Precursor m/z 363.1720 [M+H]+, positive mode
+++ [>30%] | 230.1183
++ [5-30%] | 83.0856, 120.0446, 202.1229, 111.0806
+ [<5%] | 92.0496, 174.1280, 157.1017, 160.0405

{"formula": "C19H23FN2O4", "precursor_ion": "C19H24FN2O4+", "fragments": "202.1229 C13H16NO+; 120.0446 C7H6NO+; 111.0806 C7H11O+; 92.0496 C6H6N+; 83.0856 C6H11+", "smiles": "O=C(Nc1cccc(C(=O)N2CCC(F)(C(=O)O)C2)c1)C1CCCCC1", "instrument": "Bruker timsTOF Pro 2", "collision_energy": "40 eV", "ccs": "195.2"}
